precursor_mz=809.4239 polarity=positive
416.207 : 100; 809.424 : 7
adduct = [2M+Na]+
neutral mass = 393.2165
formula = C22H27N5O2
fragments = 416.207 C22H27N5NaO2+
instrument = Bruker timsTOF Pro 2
collision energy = 20 eV
ccs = 283.0
